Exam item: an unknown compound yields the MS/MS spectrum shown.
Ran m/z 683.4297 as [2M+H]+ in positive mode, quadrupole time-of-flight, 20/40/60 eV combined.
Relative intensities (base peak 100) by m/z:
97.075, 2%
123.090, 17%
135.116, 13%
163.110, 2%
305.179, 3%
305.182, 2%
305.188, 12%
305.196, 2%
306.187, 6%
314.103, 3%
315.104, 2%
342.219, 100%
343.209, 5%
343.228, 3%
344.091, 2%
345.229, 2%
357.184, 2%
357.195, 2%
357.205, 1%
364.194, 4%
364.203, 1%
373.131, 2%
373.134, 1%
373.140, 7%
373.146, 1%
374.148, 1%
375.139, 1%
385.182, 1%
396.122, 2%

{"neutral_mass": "341.2103", "precursor_ion": "C40H55N6O4+", "fragments": "342.219 C20H28N3O2+, 135.116 C10H15+, 123.090 C7H11N2+", "formula": "C20H27N3O2", "rdbe": "9", "groups": "amide, pyridine", "smiles": "CC(NC(=O)CNC(=O)C12CC3CC(CC(C3)C1)C2)c1cccnc1"}
